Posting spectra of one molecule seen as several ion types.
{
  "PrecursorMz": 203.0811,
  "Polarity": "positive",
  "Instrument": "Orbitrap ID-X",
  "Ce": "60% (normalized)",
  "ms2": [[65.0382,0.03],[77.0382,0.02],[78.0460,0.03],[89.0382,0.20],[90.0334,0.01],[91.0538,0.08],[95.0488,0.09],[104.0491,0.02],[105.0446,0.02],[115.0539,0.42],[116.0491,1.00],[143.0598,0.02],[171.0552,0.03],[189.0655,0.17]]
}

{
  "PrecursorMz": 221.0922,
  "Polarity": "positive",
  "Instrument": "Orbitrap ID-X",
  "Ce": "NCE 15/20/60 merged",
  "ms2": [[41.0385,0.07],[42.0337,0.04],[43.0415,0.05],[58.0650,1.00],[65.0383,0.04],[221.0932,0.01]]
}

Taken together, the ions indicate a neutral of 220.0844 from 203.0811 as [M+H-H2O]+; 220.0849 from 221.0922 as [M+H]+.
- State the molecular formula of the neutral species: C11H12N2O3
- Fragment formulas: from the [M+H]+ precursor, 58.0650 C3H8N+, 43.0415 C2H5N+, 42.0337 C2H4N+, 41.0385 C3H5+
- Putative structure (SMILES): O=C(Nc1cccc(C(=O)O)c1)NC1CC1
- Name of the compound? 3-[(cyclopropylcarbamoyl)amino]benzoic acid
